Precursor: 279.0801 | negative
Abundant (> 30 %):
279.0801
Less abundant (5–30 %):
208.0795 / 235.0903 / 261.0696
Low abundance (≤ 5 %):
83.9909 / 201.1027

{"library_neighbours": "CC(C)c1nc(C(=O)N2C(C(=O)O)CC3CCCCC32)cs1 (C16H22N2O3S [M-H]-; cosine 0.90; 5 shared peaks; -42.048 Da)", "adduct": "[M-H]-", "neutral_mass": "280.0882", "formula": "C13H16N2O3S", "smiles": "O=C(O)C1CC2CCCCC2N1C(=O)c1cscn1", "instrument": "Orbitrap ID-X", "collision_energy": "NCE 20%"}
